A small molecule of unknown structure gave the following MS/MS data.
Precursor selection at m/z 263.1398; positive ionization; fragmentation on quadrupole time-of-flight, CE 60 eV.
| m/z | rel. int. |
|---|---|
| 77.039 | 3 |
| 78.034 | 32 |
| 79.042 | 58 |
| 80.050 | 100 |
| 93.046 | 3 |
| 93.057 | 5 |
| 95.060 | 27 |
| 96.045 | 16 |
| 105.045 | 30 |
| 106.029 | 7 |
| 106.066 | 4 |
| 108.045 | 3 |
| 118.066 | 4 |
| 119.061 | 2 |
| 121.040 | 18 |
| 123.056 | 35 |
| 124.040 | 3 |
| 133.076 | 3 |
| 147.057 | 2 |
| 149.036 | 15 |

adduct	[M+H]+
formula	C14H18N2O3
smiles	O=C(NC1CCCCCC1C(=O)O)c1ccncc1
name	2-(pyridine-4-amido)cycloheptane-1-carboxylic acid
